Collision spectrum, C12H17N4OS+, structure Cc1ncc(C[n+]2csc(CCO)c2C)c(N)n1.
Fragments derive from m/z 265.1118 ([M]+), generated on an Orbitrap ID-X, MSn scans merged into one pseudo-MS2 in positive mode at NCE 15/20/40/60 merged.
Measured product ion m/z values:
<mz_array>42.0339 54.0339 65.0386 70.9950 80.0495 81.0447 112.0216 113.0294 122.0712 126.0373 144.0478</mz_array>
<intensity_array>69 17 4 4 5 53 13 36 100 13 69</intensity_array>
<annotation>"" "" "" "" "" "" "C5H6NS+" "C5H7NS+" "C6H8N3+" "C6H8NS+" "C6H10NOS+"</annotation>
